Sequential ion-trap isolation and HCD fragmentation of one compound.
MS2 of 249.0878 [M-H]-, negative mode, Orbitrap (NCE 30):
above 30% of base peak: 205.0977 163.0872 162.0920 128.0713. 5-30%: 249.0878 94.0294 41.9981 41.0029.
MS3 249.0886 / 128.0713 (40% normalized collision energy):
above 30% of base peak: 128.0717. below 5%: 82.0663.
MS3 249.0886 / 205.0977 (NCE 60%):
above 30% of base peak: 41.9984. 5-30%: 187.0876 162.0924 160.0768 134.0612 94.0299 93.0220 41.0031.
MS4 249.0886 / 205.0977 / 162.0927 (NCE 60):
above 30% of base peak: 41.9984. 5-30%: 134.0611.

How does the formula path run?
C12H13N2O4-, minus C6H3NO2 gives C6H10NO2-
C12H13N2O4-, minus CO2 gives C11H13N2O2-, minus CHNO gives C10H12NO-
- Top-ranked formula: C12H14N2O4
- Structure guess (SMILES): [nH]1cc(C(=O)N2CCCCC2C(=O)O)ccc1=O
